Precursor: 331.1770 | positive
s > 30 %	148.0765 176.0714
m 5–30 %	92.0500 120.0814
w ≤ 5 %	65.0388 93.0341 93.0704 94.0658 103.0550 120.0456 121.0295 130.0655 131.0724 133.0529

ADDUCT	[M+H]+
NEUTRAL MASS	330.1692
FORMULA	C17H22N4O3
FRAGMENTS	176.0714 C10H10NO2+, 148.0765 C9H10NO+, 120.0814 C8H10N+, 120.0456 C7H6NO+, 92.0500 C6H6N+
SMILES	CCC(=O)Nc1cccc(C(=O)NC(c2nc(C)no2)C(C)C)c1
NAME	N-[2-methyl-1-(3-methyl-1,2,4-oxadiazol-5-yl)propyl]-3-propanamidobenzamide
INSTRUMENT	Bruker timsTOF Pro 2
COLLISION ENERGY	40 eV
CCS	182.2
